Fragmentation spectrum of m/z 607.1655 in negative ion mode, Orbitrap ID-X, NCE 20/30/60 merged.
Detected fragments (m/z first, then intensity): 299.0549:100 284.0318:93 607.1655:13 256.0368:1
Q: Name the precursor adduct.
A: [M-H]-
Q: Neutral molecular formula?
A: C28H32O15
Q: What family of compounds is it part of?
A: Flavonoids / Flavonoid glycosides
Q: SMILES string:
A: COc1ccc(-c2cc(=O)c3c(O)cc(OC4OC(COC5OC(C)C(O)C(O)C5O)C(O)C(O)C4O)cc3o2)cc1O
Q: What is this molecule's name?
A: diosmin
Q: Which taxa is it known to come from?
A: Citrus reticulata, Citrus deliciosa and others
